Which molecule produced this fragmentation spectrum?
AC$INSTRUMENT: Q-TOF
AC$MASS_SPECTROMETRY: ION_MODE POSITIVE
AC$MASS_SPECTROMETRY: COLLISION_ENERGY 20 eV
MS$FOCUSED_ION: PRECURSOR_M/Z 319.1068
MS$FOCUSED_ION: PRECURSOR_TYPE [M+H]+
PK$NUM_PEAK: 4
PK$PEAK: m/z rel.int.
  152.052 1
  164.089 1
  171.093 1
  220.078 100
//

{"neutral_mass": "318.0991", "precursor_ion": "C14H15F4N2O2+", "fragments": "220.078 C12H11FNO2+", "formula": "C14H14F4N2O2", "rdbe": "7", "groups": "amide, benzene ring, trifluoromethyl, aryl fluoride", "smiles": "c1(C(=O)NCC(F)(F)F)cc(F)c(C)c(NC(=O)C2CC2)c1"}
